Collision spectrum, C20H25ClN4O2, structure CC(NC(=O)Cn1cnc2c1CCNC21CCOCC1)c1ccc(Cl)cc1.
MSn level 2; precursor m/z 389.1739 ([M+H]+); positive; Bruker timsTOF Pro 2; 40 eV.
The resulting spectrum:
mzs <- c(139.031, 192.114, 222.124, 330.137, 342.137, 360.148)
intensities <- c(18, 25, 12, 80, 13, 100)
Ion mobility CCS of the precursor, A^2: 195.9
